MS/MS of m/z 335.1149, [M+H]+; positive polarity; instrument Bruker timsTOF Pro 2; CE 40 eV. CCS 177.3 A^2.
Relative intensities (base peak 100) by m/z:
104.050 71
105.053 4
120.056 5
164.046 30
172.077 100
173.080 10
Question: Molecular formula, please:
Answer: C18H14N4O3
Question: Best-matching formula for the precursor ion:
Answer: C18H15N4O3+
Question: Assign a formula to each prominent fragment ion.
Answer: 172.077 C11H10NO+, 164.046 C7H6N3O2+, 120.056 C6H6N3+
Question: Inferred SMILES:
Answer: Cc1oc(-c2ccccc2)nc1Cn1c(-c2cccnc2)noc1=O
